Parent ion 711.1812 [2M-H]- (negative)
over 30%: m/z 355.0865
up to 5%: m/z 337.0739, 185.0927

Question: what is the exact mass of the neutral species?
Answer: 356.0939
Question: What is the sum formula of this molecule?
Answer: C16H18ClFN2O4
Question: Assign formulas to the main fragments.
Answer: 355.0865 C16H17ClFN2O4-
Question: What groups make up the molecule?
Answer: carboxylic acid, amide, benzene ring, piperidine, aryl fluoride, aryl chloride
Question: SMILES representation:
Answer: CNC(=O)C1CCC(C(=O)O)N(C(=O)Cc2ccc(Cl)c(F)c2)C1
Question: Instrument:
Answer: Bruker timsTOF Pro 2
Question: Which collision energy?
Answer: 20 eV
Question: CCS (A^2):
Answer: 259.1
